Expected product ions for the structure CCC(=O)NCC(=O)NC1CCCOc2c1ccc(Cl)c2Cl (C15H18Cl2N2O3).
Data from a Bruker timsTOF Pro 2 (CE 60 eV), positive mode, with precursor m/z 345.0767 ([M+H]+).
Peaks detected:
<pre>
111.0001(0.08) = C6H4Cl+
115.0546(0.22)
116.0623(0.16)
117.0697(0.11)
123.0001(0.03) = C7H4Cl+
127.0547(0.21)
144.0573(0.14)
145.0652(1.00) = C10H9O+
151.0313(0.09) = C9H8Cl+
158.9769(0.31) = C7H5Cl2+
165.0107(0.07) = C9H6ClO+
174.9715(0.21) = C7H5Cl2O+
179.0266(0.07) = C10H8ClO+
180.0343(0.17)
</pre>
CCS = 182.5
